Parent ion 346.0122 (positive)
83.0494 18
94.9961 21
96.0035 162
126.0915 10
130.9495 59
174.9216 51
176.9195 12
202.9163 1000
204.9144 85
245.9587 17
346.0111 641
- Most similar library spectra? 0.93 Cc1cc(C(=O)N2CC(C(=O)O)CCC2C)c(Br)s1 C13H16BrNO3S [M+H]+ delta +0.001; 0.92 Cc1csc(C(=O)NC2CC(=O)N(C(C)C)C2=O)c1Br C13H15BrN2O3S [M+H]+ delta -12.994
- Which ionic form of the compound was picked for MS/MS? [M+H]+
- State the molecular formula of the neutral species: C13H16BrNO3S
- Label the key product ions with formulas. 202.9163 C6H4BrOS+; 174.9216 C5H4BrS+; 96.0035 C5H4S+
- Which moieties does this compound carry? amide, morpholine, thiophene, aryl bromide
- Can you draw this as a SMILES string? Cc1sc(C(=O)N2CCOCC23CCOC3)cc1Br
- MS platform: Bruker timsTOF Pro 2
- CE: stepped 20/40/60 eV
- CCS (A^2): 168.0
